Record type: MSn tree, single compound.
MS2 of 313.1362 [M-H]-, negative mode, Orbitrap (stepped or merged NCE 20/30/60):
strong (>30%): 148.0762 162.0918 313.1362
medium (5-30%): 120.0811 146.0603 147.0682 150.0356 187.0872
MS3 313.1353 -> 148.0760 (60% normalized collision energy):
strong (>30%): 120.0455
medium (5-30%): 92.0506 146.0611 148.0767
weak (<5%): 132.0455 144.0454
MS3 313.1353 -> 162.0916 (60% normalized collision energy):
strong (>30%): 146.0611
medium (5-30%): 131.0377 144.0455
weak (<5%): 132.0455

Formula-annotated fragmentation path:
C18H18FN2O2- -(C9H8FNO)-> C9H10NO-
C18H18FN2O2- -(C8H6FNO)-> C10H12NO-
{"formula": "C18H19FN2O2", "smiles": "O=C(COc1ccnc2c1CCCC2)NCc1ccccc1F"}
